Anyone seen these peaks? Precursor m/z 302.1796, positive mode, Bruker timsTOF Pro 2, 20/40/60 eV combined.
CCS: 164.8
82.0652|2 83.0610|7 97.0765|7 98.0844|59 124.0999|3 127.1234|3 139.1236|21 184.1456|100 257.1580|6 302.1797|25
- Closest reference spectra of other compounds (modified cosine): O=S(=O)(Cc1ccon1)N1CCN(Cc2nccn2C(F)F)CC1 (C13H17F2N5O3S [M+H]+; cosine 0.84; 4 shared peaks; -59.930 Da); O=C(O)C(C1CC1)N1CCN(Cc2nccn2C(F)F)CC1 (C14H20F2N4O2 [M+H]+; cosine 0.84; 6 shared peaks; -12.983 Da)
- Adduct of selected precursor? [M+H]+
- Formula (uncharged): C13H21F2N5O
- What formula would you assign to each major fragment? 184.1456 C9H18N3O+, 139.1236 C8H15N2+, 98.0844 C5H10N2+
- Structure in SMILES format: CCC(C(N)=O)N1CCN(Cc2nccn2C(F)F)CC1
